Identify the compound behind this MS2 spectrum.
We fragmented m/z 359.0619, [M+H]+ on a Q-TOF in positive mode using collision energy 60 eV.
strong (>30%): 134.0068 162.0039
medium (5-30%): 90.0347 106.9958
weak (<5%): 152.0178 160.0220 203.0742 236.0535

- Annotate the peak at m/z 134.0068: C7H4NS+
- Assign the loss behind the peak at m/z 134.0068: C11H12ClNO2
- Write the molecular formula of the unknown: C18H15ClN2O2S
- How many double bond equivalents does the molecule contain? 12
- SMILES: O=C(c1ccc2ncsc2c1)N1CCOC(c2cccc(Cl)c2)C1
